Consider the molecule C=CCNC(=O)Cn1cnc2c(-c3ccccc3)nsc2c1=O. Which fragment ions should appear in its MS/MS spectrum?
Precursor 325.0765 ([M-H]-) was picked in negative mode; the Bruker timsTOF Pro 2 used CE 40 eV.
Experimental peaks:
m/z:228.024, int:100.0, label:C11H6N3OS-;
m/z:199.034, int:79.8;
m/z:121.994, int:45.1;
m/z:81.976, int:23.9;
m/z:242.040, int:22.0, label:C12H8N3OS-;
m/z:111.003, int:17.8;
m/z:83.991, int:9.5;
m/z:160.022, int:6.8;
m/z:214.044, int:6.1, label:C11H8N3S-;
m/z:185.018, int:5.9;
m/z:138.998, int:3.0;
m/z:187.033, int:2.5
CCS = 172.3
